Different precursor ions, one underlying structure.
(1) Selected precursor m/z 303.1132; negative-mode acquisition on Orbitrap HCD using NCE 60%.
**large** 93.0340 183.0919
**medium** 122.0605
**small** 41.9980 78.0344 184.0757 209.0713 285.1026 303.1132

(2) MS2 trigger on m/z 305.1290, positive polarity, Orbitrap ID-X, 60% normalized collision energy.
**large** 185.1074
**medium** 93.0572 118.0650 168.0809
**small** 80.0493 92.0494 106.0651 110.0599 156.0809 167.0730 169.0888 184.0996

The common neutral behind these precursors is 304.1205 from 303.1132 as [M-H]-, 304.1217 from 305.1290 as [M+H]+.
FORMULA: C19H16N2O2
FRAGMENTS: from the [M+H]+ precursor, 185.1074 C12H13N2+, 169.0888 C12H11N+, 168.0809 C12H10N+, 118.0650 C8H8N+, 93.0572 C6H7N+
SMILES: O=C(Nc1ccc(Cc2ccncc2)cc1)c1ccccc1O
